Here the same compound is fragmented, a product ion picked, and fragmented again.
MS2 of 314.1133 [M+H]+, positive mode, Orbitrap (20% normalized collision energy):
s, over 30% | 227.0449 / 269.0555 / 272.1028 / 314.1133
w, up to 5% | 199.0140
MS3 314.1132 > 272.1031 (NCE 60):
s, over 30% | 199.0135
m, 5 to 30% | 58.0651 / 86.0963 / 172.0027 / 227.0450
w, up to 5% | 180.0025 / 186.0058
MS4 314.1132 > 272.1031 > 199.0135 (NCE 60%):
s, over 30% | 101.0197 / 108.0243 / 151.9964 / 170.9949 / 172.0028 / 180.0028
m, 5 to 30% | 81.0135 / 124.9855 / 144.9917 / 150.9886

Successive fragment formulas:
C14H18F2N3OS+ -(C2H2O)-> C12H16F2N3S+ -(C4H11N)-> C8H5F2N2S+
Question: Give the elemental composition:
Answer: C14H17F2N3OS
Question: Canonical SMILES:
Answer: c1(N(CCCN(C)C)C(C)=O)nc2c(F)cc(F)cc2s1
